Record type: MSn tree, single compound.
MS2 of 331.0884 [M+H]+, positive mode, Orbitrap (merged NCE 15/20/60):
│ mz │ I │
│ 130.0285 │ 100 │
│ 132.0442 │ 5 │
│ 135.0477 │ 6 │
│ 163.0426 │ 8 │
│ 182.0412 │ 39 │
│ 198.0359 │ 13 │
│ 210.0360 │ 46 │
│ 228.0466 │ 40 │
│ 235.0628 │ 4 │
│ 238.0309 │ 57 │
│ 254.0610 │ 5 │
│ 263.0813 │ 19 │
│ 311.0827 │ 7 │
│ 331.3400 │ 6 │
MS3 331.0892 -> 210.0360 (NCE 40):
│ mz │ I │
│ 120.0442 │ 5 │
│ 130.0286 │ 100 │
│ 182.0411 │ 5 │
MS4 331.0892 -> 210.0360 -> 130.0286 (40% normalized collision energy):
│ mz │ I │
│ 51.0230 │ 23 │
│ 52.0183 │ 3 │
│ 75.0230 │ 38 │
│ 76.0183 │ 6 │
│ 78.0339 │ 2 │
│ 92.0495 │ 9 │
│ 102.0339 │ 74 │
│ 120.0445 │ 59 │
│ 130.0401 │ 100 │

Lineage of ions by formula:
C17H13F2N2O3+ -(C7H7NO)-> C10H6F2NO2+ -(C2H2F2O)-> C8H4NO+
Elemental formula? C17H12F2N2O3. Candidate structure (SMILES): C(=O)(CN1C(=O)c2ccccc2C(F)(F)C1=O)Nc1ccccc1.
